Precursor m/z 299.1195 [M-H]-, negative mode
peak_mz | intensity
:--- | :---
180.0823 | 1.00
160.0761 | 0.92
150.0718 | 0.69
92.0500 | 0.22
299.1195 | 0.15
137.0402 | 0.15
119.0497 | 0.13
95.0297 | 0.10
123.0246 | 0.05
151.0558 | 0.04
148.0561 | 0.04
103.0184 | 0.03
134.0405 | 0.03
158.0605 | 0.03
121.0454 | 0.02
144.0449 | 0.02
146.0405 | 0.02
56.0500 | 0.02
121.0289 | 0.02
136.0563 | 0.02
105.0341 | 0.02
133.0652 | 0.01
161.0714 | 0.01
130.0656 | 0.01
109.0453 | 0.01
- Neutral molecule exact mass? 300.1274
- What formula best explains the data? C17H17FN2O2
- Assign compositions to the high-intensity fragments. 160.0761 C10H10NO-; 150.0718 C9H9FN-; 148.0561 C9H7FN-; 123.0246 C7H4FO-; 119.0497 C8H7O-; 95.0297 C6H4F-; 92.0500 C6H6N-
- Top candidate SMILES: O=C(Nc1ccccc1)N1CCOC(c2ccc(F)cc2)C1
- Instrument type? Orbitrap ID-X
- Which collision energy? stepped or merged NCE 20/30/60
